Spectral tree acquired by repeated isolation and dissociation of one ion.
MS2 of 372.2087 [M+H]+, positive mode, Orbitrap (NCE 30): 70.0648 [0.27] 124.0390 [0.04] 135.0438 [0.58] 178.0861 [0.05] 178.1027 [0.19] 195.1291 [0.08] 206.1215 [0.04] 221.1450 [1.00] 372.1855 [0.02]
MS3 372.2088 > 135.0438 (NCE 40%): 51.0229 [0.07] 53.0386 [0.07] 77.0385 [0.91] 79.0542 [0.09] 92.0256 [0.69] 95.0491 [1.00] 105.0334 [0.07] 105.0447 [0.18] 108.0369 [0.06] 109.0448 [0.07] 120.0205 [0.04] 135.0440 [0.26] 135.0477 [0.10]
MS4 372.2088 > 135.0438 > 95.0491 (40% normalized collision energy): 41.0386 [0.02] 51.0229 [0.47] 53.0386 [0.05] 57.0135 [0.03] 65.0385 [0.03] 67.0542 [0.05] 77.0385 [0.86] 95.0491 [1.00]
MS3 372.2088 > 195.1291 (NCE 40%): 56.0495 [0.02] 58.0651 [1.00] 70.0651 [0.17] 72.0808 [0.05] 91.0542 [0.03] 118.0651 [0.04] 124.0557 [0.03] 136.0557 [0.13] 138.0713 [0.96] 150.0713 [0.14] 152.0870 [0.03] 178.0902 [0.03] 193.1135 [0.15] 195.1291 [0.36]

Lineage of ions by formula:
C21H27FN3O2+ -(C13H20FN3)-> C8H7O2+ -(C2O)-> C6H7O+
C21H27FN3O2+ -(C10H11NO2)-> C11H16FN2+
Formula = C21H26FN3O2
Smiles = COc1ccccc1C(=O)NC(C)c1cc(F)ccc1N1CCN(C)CC1
Name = N-{1-[5-fluoro-2-(4-methylpiperazin-1-yl)phenyl]ethyl}-2-methoxybenzamide
